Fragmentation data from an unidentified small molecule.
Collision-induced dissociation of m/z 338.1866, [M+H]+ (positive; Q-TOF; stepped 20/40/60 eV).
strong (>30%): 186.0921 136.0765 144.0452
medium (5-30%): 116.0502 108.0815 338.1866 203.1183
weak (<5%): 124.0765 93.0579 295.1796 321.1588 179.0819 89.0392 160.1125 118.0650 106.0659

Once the [M+H]+ adduct is accounted for, M = 338.1866 - 1.0073 = 337.1793 Da.
30 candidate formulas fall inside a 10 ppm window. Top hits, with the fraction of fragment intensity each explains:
C20H23N3O2 +0.9 ppm, 100%
C17H24FN3O3 -2.5 ppm, 98%
C13H20FN9O +5.5 ppm, 100%
The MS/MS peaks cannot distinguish C20H23N3O2 from C13H20FN9O. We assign C20H23N3O2 (+0.9 ppm error, RDBE 11).
Main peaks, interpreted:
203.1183 C12H15N2O+, loss of C8H9NO
186.0921 C12H12NO+, loss of C8H12N2O
144.0452 C9H6NO+, loss of C11H18N2O
136.0765 C8H10NO+, loss of C12H14N2O
124.0765 C7H10NO+, loss of C13H14N2O
116.0502 C8H6N+, loss of C12H18N2O2
108.0815 C7H10N+, loss of C13H14N2O2
93.0579 C6H7N+, loss of C14H17N2O2
Substructures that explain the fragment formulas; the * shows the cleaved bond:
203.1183 *NC(=O)c1cn(CCC)c2ccccc12
186.0921 *C(=O)c1cn(CCC)c2ccccc12
144.0452 *C(=O)c1cn(*)c2ccccc12
136.0765 *Cc1c(C)cc(C)[nH]c1=O
Verdict: CCCn1cc(C(=O)NCc2c(C)cc(C)[nH]c2=O)c2ccccc21 (formula C20H23N3O2).
